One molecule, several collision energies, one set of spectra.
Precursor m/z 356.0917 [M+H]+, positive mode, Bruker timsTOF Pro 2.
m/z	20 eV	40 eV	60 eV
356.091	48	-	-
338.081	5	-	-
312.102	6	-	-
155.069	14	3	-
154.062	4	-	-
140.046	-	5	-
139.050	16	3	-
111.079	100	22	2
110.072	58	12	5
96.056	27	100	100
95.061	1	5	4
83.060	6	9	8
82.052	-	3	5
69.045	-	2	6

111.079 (C7H11O+) rules the low-energy spectrum, and 96.056 (C4H6N3+) rules the high-energy one.
fragments: 139.050 C6H7N2O2+; 111.079 C7H11O+; 110.072 C5H8N3+; 96.056 C4H6N3+
formula: C14H17N3O6S
smiles: COc1cc(OC)cc(S(=O)(=O)NC(C(=O)O)c2ccnn2C)c1
